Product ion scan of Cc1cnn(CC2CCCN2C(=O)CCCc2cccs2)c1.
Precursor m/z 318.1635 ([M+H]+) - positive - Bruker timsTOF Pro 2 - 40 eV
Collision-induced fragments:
mz,intensity,formula
84.082,47,C5H10N+
97.012,15,C5H5S+
111.027,4,C6H7S+
125.043,6,C7H9S+
135.027,6,C8H7S+
138.092,69,C8H12NO+
152.108,3,C9H14NO+
153.038,12,C8H9OS+
166.134,2,C9H16N3+
236.111,100,C13H18NOS+
